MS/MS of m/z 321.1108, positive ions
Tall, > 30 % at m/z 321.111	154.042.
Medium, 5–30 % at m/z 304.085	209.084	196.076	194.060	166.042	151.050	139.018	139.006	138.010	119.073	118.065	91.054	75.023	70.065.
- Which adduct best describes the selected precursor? [M+H]+
- Candidate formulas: C14H25O2PS2 (+0.5 ppm), C15H17ClN4O2 (-1.5 ppm), C12H20N2O6S (-2.1 ppm), C10H14F2N6O4 (-2.9 ppm); 38 CHNOPSFCl formulas within 5 ppm
- Empirical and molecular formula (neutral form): C15H17ClN4O2
- Which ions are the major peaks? 154.042 C8H9ClN+, 138.010 C7H5ClN+, 118.065 C8H8N+
- Name: 6-{[4-(4-chlorophenyl)-1-piperazinyl]methyl}-2,4(1H,3H)-pyrimidinedione
- SMILES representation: O=c1cc(CN2CCN(c3ccc(Cl)cc3)CC2)[nH]c(=O)[nH]1
- Which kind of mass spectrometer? Orbitrap ID-X, MSn scans merged into one pseudo-MS2
- CE: NCE 20/40/45/60 merged
